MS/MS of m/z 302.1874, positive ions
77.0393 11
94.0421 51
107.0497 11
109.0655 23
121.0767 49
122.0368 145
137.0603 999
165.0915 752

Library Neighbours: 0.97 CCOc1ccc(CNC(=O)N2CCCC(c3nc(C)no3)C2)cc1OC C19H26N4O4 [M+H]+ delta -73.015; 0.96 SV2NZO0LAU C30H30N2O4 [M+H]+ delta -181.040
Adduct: [M+H]+
Formula: C17H23N3O2
Smiles: CCOc1cc(CNC2CCCc3cn[nH]c32)ccc1OC
Instrument: Bruker timsTOF Pro 2
Collision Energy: 40 eV
Ccs: 179.9
